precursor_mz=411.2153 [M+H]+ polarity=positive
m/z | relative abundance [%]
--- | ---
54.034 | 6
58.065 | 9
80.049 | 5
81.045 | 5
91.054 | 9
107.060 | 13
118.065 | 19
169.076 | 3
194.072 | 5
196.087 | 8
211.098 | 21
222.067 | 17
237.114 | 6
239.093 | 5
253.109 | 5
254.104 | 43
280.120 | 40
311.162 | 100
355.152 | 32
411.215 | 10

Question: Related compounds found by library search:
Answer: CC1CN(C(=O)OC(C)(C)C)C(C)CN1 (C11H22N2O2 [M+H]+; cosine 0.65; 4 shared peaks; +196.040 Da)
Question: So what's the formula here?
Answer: C21H26N6O3
Question: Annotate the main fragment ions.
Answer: 355.152 C17H19N6O3+, 311.162 C16H19N6O+, 280.120 C15H14N5O+, 254.104 C13H12N5O+, 222.067 C13H8N3O+, 211.098 C12H11N4+, 196.087 C12H10N3+, 58.065 C3H8N+
Question: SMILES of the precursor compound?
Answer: CN(CCNc1ccc2ncc(-c3ccc(C(N)=O)cc3)n2n1)C(=O)OC(C)(C)C
Question: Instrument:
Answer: Orbitrap ID-X, MSn scans merged into one pseudo-MS2
Question: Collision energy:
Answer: stepped or merged NCE 20/30/40/60
